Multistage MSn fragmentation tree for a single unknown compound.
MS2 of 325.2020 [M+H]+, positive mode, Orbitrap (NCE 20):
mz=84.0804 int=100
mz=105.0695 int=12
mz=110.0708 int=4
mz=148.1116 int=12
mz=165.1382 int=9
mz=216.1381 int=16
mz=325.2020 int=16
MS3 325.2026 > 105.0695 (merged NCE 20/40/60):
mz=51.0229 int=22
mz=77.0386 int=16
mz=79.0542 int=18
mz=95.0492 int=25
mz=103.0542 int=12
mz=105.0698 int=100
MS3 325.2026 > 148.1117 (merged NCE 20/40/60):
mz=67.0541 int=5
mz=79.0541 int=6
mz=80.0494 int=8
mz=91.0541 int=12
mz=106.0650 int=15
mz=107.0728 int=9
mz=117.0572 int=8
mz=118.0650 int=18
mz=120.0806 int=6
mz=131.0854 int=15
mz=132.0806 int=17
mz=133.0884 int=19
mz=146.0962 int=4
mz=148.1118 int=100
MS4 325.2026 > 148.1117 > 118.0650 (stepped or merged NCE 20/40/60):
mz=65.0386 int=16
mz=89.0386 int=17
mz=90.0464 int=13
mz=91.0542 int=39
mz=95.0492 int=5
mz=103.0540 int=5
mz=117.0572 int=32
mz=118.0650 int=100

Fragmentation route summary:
C19H25N4O+ -(C11H16N4O)-> C8H9+
C19H25N4O+ -(C9H11N3O)-> C10H14N+ -(C2H6)-> C8H8N+
Q: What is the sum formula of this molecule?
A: C19H24N4O
Q: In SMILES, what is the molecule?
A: c1ccccc1C(C)C(=O)N1CC(C)C(n2cc(C=CC)nn2)C1
